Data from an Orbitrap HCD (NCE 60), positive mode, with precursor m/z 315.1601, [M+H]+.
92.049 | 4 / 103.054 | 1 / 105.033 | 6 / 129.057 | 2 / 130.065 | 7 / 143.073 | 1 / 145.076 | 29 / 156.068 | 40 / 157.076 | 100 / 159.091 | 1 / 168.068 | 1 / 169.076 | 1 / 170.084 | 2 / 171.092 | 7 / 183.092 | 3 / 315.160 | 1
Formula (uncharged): C20H18N4. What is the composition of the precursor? C20H19N4+. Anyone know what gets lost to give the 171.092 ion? C9H8N2. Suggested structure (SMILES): Cc1nc2ccccc2n1C1CN(c2ccnc3ccccc23)C1.
